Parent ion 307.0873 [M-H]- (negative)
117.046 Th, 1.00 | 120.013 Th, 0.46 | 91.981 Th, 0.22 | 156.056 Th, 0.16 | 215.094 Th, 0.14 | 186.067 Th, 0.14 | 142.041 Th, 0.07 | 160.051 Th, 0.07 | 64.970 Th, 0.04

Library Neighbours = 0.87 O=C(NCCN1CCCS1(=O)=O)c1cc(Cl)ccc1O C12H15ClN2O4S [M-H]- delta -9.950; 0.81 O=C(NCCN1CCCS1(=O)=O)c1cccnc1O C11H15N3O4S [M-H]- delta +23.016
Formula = C13H16N4O3S
Precursor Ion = C13H15N4O3S-
Groups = amide; sulfonamide; benzene ring; pyrazole
Smiles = O=C(NCCN1CCCS1(=O)=O)c1n[nH]c2ccccc12
Instrument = Bruker timsTOF Pro 2
Collision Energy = 40 eV
Ccs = 178.3
